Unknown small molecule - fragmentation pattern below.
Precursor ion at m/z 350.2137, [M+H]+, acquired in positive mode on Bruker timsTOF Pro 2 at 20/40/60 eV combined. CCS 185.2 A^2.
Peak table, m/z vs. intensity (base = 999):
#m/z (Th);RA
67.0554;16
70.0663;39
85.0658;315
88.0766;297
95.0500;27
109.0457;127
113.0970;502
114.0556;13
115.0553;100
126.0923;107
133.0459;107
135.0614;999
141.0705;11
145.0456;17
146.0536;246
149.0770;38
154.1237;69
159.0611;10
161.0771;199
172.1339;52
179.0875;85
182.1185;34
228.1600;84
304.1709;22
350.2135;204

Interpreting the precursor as [M+H]+ gives M = 350.2137 - 1.0073, i.e. 349.2064 Da.
Within 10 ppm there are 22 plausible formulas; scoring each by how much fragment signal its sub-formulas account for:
C20H28FNO3 +3.2 ppm, 100%
C18H25F2N5 -3.9 ppm, 54%
C14H29FN5O2P +6.1 ppm, 58%
C15H26F3N5O -7.2 ppm, 52%
C13H25F2N7O2 +7.6 ppm, 56%
Taking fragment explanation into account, C20H28FNO3 ranks highest (+3.2 ppm; RDBE 7).
Consistent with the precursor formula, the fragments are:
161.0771 C11H10F+, loss of C9H19NO3
146.0536 C10H7F+, loss of C10H22NO3
135.0614 C9H8F+, loss of C11H21NO3
133.0459 C9H6F+, loss of C11H23NO3
126.0923 C7H12NO+, loss of C13H17FO2
113.0970 C7H13O+, loss of C13H16FNO2
109.0457 C7H6F+, loss of C13H23NO3; fluorobenzyl
88.0766 C4H10NO+, loss of C16H19FO2
85.0658 C5H9O+, loss of C15H20FNO2
Answer: C20H28FNO3, CCOC1(C(=O)N(C)C2CCOC(c3ccc(F)cc3)C2)CCCC1
